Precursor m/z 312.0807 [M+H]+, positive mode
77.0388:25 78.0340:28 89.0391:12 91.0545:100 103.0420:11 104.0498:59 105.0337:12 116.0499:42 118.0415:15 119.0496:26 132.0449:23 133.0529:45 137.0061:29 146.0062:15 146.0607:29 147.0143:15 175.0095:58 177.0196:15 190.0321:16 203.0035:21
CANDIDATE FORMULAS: C9H13N9S2 (-0.4 ppm), C16H13N3O2S (+1.9 ppm), C8H17N5O4S2 (+3.9 ppm), C12H19ClFNO3S (-7.7 ppm); 60 CHNOPSFCl formulas within 10 ppm
FORMULA: C16H13N3O2S
GROUPS: amide; methoxy; benzene ring; pyridine; thiazole
SMILES: COc1ccccc1-c1nc(C(=O)Nc2ccccn2)cs1
INSTRUMENT: Bruker timsTOF Pro 2
COLLISION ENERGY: 60 eV
CCS: 171.8
